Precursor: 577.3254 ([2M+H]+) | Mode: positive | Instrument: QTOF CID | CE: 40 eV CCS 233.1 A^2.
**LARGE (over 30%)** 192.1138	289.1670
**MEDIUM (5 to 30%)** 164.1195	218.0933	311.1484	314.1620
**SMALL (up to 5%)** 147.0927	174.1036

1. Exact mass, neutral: 288.1586
2. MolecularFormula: C15H20N4O2
3. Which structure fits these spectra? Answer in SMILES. C=CC(C)NC(=O)NC1CCCN(c2cccnc2)C1=O
